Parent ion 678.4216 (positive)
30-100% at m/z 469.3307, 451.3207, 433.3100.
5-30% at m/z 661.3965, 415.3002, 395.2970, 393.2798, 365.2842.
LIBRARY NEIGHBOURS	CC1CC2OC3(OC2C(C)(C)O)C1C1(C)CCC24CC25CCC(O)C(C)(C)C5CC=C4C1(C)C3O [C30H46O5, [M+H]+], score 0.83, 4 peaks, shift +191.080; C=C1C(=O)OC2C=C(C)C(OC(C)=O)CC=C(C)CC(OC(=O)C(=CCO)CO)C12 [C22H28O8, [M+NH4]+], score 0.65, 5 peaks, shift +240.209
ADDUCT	[M+NH4]+
NEUTRAL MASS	660.3873
FORMULA	C37H56O10
CLASS	Lipids and lipid-like molecules > Steroids and steroid derivatives > Cycloartanols and derivatives
NP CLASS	Terpenoids > Triterpenoids
SMILES	CC(=O)OC1CC23CC24CCC(OC2OCC(O)C(O)C2O)C(C)(C)C4CCC3C2(C)CC3OC4(CC(C)C3C12C)OCC1(C)OC14
NAME	26-Deoxyactein
MAIN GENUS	Actaea
INSTRUMENT	Orbitrap ID-X
COLLISION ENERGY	15% (normalized)
